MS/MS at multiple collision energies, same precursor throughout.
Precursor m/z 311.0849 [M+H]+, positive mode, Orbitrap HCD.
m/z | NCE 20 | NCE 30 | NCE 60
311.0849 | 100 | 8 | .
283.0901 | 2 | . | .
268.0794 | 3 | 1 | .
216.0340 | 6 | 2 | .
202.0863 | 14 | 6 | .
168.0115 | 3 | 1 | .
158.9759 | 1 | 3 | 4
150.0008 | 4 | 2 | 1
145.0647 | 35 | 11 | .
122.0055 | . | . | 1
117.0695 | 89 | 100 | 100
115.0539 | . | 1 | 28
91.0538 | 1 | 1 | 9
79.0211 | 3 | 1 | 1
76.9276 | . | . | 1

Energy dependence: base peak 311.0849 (C17H15N2O2S+) at low CE -> 117.0695 (C9H9+) at high CE.
Q: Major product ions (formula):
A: 145.0647 C10H9O+; 117.0695 C9H9+; 115.0539 C9H7+
Q: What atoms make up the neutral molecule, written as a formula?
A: C17H14N2O2S
Q: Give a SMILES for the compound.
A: N(C(=O)C1(c2ccccc2)CC1)c1cc(-c2ccsc2)no1
Q: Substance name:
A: 1-PHENYL-N-[3-(THIOPHEN-3-YL)-1,2-OXAZOL-5-YL]CYCLOPROPANE-1-CARBOXAMIDE
